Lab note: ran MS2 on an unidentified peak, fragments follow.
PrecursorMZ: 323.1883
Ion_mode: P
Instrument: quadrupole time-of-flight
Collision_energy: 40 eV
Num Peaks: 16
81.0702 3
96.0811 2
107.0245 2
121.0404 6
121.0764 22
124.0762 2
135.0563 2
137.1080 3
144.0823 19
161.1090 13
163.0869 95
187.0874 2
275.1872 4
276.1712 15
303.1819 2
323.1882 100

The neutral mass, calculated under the [M+H]+ assumption, is 323.1883 - 1.0073 = 322.1810 Da.
Accurate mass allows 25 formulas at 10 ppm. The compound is C16H23FN4O2 (+1.6 ppm, 7 rings plus double bonds).
Breaking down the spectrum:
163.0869 C9H11N2O+, loss of C7H13FN2O
161.1090 C7H14FN2O+, loss of C9H10N2O
144.0823 C7H11FNO+, loss of C9H13N3O
121.0764 C7H9N2+, loss of C9H15FN2O2
Substructures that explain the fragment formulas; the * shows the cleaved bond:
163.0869 *C(=O)c1cnc2n1CCCCC2
161.1090 *N1CCC(C(F)C(N)=O)CC1
Conclusion: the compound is N1(C(=O)c2cnc3n2CCCCC3)CCC(C(F)C(N)=O)CC1, formula C16H23FN4O2.
